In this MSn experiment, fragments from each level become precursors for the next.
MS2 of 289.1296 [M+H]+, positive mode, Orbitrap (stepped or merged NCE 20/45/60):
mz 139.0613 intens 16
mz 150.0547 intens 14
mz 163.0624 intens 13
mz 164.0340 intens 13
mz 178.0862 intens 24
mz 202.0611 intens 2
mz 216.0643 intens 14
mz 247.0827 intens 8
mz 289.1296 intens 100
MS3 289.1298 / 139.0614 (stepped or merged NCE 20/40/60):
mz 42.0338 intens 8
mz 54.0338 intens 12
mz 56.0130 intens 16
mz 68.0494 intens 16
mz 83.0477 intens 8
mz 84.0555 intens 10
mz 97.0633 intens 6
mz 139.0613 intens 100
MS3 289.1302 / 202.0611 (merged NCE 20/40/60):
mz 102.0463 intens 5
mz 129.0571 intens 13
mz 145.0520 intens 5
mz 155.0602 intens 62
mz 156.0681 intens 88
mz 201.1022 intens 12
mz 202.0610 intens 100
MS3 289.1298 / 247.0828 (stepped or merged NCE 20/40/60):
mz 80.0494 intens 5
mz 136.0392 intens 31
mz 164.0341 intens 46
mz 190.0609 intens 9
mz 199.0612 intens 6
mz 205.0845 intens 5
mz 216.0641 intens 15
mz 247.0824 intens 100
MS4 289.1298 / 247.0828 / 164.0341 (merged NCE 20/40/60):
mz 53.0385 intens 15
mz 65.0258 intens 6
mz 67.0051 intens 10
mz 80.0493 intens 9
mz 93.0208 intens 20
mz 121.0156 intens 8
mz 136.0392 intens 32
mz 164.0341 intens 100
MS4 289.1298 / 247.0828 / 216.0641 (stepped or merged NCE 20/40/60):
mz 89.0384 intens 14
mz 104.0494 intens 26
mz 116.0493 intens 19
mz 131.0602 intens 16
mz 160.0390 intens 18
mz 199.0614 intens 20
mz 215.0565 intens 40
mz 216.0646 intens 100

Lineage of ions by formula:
C14H17N4O3+, minus C9H10O2 gives C5H7N4O+
C14H17N4O3+, minus C3H6 gives C11H11N4O3+, minus C3H5N3 gives C8H6NO3+
C14H17N4O3+, minus C3H6 gives C11H11N4O3+, minus CH3O gives C10H8N4O2+
1. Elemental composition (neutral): C14H16N4O3
2. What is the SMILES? COc1ccc2c(c1)N(C(=O)c1cnnn1C)CC(C)O2
3. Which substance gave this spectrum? 6-methoxy-2-methyl-4-(1-methyl-1H-1,2,3-triazole-5-carbonyl)-3,4-dihydro-2H-1,4-benzoxazine
